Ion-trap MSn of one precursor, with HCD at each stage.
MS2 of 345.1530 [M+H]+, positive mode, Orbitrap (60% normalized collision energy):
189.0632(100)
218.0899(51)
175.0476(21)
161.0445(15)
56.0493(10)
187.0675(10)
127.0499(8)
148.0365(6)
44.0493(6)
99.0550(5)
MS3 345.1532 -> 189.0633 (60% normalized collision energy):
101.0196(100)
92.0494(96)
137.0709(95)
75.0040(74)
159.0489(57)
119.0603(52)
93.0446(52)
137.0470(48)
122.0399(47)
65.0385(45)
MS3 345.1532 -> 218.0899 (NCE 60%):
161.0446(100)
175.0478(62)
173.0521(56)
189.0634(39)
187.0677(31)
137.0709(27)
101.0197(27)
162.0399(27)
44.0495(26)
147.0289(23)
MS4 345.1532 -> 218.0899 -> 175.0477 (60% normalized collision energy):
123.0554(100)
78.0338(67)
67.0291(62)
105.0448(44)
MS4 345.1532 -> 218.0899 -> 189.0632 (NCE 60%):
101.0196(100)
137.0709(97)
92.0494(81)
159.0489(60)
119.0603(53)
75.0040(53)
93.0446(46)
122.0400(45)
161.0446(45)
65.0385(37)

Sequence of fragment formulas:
C15H20F3N4O2+ -(C7H12N2O2)-> C8H8F3N2+
C15H20F3N4O2+ -(C6H9NO2)-> C9H11F3N3+ -(C2H5N)-> C7H6F3N2+
C15H20F3N4O2+ -(C6H9NO2)-> C9H11F3N3+ -(CH3N)-> C8H8F3N2+
{"formula": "C15H19F3N4O2", "smiles": "CC(C)CNC(=O)N1CCN(c2ccnc(C(F)(F)F)c2)C(=O)C1", "name": "N-(2-Methylpropyl)-3-oxo-4-[2-(trifluoromethyl)pyridin-4-yl]piperazine-1-carboxamide"}
